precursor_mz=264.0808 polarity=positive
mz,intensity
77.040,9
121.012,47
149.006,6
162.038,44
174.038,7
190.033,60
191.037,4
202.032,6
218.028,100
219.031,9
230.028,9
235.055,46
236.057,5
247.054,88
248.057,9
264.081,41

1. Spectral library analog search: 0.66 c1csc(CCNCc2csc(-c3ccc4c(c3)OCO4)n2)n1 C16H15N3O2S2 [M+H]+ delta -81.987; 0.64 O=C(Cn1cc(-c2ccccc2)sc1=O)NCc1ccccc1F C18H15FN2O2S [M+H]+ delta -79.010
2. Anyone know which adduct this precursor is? [M+H]+
3. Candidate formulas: C9H14FN3O3S (-1.8 ppm), C12H13N3O2S (+2.6 ppm), C11H18ClNO2S (-4.4 ppm), C7H13F4N3OS (+7.5 ppm); 30 CHNOPSFCl formulas within 10 ppm
4. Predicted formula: C12H13N3O2S
5. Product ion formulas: 247.054 C12H11N2O2S+; 235.055 C11H11N2O2S+; 230.028 C12H8NO2S+; 218.028 C11H8NO2S+; 190.033 C10H8NOS+; 174.038 C10H8NS+; 162.038 C9H8NS+; 77.040 C6H5+
6. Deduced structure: NCCc1nc(-c2ccc(O)c(C(N)=O)c2)cs1
7. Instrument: Bruker timsTOF Pro 2
8. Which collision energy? 20/40/60 eV combined
